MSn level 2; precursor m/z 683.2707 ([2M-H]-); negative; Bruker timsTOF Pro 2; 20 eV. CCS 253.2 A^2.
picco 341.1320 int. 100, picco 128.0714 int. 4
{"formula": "C16H20F2N2O4", "fragments": "341.1320 C16H19F2N2O4-, 128.0714 C6H10NO2-", "smiles": "O=C(O)C1CCCN(C(=O)NCCc2ccccc2OC(F)F)C1", "name": "1-({2-[2-(difluoromethoxy)phenyl]ethyl}carbamoyl)piperidine-3-carboxylic acid"}
